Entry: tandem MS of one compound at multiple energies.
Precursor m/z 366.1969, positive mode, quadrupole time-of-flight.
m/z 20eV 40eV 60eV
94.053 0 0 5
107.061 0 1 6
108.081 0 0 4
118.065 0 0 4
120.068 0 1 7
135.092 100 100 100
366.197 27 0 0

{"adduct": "[M+H]+", "fragments": "135.092 C8H11N2+", "formula": "C17H27N5O2S", "name": "3,5-diethyl-N-({5H,6H,7H,8H-imidazo[1,2-a]pyridin-2-yl}methyl)-N,1-dimethyl-1H-pyrazole-4-sulfonamide", "smiles": "CCc1nn(C)c(CC)c1S(=O)(=O)N(C)Cc1cn2c(n1)CCCC2"}
